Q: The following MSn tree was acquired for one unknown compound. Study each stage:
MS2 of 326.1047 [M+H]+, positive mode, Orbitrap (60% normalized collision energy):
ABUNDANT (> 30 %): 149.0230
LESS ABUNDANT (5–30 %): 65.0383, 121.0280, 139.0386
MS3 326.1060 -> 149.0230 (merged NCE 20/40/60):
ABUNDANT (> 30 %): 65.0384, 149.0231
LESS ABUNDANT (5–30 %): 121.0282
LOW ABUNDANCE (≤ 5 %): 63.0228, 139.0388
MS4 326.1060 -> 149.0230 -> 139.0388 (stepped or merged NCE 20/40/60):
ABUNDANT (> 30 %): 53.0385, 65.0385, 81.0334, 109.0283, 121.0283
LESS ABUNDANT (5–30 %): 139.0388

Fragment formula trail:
C15H20NO5S+ -(C7H15NO2S)-> C8H5O3+
{"formula": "C15H19NO5S", "smiles": "CC(C)CS(=O)(=O)C1CN(C(=O)c2ccc3c(c2)OCO3)C1"}
